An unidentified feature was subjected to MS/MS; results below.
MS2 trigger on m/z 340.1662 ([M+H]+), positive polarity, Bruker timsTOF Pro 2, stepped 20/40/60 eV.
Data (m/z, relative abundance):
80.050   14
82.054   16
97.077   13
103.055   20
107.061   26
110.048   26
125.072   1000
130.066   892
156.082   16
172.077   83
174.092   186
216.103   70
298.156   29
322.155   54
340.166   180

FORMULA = C19H21N3O3
SMILES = CC(=O)N1CC(CCC(=O)Nc2cccn(C)c2=O)c2ccccc21
NAME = 3-(1-acetyl-2,3-dihydro-1H-indol-3-yl)-N-(1-methyl-2-oxo-1,2-dihydropyridin-3-yl)propanamide
